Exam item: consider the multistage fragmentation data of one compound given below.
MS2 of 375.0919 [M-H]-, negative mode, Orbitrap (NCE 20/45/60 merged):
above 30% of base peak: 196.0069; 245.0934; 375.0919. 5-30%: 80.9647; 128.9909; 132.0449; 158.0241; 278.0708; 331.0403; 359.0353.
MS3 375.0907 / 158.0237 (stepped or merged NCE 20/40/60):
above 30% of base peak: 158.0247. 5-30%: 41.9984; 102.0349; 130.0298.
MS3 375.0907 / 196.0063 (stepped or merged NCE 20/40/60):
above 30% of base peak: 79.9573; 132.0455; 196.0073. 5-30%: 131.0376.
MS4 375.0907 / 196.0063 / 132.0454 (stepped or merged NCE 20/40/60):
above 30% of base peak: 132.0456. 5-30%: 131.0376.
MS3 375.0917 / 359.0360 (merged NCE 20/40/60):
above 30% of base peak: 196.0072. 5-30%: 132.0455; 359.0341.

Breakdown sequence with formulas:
C19H17ClFN2O3-, minus C10H13ClFNO gives C9H4NO2-
formula: C19H18ClFN2O3
smiles: O=C(Nc1ccc(CC(=O)N2CCOCC2)cc1)c1ccc(F)cc1Cl
